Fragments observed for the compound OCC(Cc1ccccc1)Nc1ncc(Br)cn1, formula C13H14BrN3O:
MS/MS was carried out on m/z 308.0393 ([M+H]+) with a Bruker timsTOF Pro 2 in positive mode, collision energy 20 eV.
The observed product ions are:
91.0549:100 105.0707:12 117.0707:68 173.9667:36 290.0288:39 308.0397:64
CCS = 160.3
